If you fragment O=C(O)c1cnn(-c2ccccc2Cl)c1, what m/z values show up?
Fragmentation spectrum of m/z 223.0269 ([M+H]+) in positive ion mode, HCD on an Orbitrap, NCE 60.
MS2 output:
150.0102: 335
139.0054: 699
138.0102: 479
129.0098: 521
117.0569: 999
116.0491: 422
89.0382: 371
